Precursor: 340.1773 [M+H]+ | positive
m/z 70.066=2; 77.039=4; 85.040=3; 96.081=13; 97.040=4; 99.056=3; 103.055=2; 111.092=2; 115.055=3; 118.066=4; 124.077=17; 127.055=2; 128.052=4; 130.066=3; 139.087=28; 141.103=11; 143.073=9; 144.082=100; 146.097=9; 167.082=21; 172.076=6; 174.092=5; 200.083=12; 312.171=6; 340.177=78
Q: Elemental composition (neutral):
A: C18H21N5O2
Q: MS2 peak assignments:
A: 200.083 C11H10N3O+; 167.082 C8H11N2O2+; 141.103 C7H13N2O+; 139.087 C7H11N2O+; 124.077 C7H10NO+; 118.066 C8H8N+; 96.081 C6H10N+; 77.039 C6H5+
Q: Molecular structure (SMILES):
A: Cc1c(CC(=O)N2CCCC3C(=O)NCC32)nnn1-c1ccccc1
Q: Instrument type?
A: Bruker timsTOF Pro 2
Q: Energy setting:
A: 20/40/60 eV combined
Q: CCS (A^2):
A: 186.1
